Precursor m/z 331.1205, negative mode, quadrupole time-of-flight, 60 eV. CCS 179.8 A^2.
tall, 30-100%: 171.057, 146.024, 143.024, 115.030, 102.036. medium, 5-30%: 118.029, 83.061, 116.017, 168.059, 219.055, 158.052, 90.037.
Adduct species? [M-H]-
Candidate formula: C19H16N4O2
Identify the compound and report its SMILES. CC(C)c1noc(-c2ccccc2C(=O)Nc2cccc(C#N)c2)n1
Title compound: N-(3-cyanophenyl)-2-[3-(propan-2-yl)-1,2,4-oxadiazol-5-yl]benzamide
